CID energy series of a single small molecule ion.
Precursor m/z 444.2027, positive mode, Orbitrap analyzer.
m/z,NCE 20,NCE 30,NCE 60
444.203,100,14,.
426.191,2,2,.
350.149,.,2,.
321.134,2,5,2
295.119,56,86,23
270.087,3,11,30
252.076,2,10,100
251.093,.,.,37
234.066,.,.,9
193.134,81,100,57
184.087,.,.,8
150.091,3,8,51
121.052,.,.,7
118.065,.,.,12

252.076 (C14H10N3O2+) becomes the base peak at high energy, while 444.203 (C25H26N5O3+) holds that role at low energy.
Q: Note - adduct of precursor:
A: [M+H]+
Q: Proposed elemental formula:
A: C25H25N5O3
Q: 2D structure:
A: COc1ccccc1N1CCN(C(=O)c2c[nH]c3c(c(C)nn3-c3ccccc3)c2=O)CC1
